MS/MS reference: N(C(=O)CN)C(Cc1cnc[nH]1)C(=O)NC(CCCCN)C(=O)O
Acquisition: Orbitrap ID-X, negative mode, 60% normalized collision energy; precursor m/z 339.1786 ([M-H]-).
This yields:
**DOMINANT [over 30%]** 93.0454,145.0979
**INTERMEDIATE [5 to 30%]** 67.0297,73.0403,113.0352,158.1293,221.1400
